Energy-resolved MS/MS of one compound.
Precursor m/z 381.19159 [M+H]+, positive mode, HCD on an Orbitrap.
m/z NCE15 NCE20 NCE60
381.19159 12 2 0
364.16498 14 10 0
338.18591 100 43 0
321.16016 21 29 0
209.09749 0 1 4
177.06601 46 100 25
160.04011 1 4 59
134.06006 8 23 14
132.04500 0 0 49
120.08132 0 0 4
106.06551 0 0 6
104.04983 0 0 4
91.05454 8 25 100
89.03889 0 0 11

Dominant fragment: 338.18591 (C20H24N3O2+) at low energy, 91.05454 (C7H7+) at high energy.
What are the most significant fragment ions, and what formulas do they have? 364.16498 C21H22N3O3+; 338.18591 C20H24N3O2+; 321.16016 C20H21N2O2+; 177.06601 C9H9N2O2+; 160.04011 C9H6NO2+; 134.06006 C8H8NO+; 132.04500 C8H6NO+; 91.05454 C7H7+
What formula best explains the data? C21H24N4O3
Structure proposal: NC(=O)NCc1ccc(C(=O)NCC2CC(=O)N(Cc3ccccc3)C2)cc1
